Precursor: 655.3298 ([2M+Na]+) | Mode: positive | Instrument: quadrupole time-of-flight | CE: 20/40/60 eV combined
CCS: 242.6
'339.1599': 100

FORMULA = C17H21FN4O
